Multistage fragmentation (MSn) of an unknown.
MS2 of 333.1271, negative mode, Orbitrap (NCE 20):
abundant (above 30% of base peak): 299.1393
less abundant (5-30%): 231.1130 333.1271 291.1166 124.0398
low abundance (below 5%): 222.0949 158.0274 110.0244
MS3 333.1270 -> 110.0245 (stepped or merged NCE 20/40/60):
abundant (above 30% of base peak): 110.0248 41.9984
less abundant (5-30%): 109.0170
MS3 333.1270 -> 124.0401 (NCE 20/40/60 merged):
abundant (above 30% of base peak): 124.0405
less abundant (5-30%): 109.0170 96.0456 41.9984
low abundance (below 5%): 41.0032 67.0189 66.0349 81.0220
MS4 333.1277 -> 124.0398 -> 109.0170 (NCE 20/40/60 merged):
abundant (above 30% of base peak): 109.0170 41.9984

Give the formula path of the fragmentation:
C17H21N2O3S- -(C12H17NOS)-> C5H4NO2-
C17H21N2O3S- -(C11H15NOS)-> C6H6NO2- -(CH3)-> C5H3NO2-
{"adduct": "[M-H]-", "formula": "C17H22N2O3S", "smiles": "S1CC(=O)N(CC(=O)Nc2ccc(CCCC)cc2)C(=O)C1C"}
